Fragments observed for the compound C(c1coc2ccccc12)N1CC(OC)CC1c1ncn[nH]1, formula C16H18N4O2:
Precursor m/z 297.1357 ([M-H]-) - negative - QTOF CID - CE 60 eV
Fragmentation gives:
94.041 100 C4H4N3-
133.052 50 C6H5N4-
117.034 41
122.035 32
91.030 30 C5H3N2-
119.049 26
81.033 24
134.036 23 C6H4N3O-
106.043 21 C5H4N3-
158.061 16 C10H8NO-
184.077 14
145.052 12
118.029 12
183.069 11
93.021 9 C3HN4-
105.046 7 C6H5N2-
108.056 7 C5H6N3-
205.077 6
107.035 6
157.066 5 C11H9O-
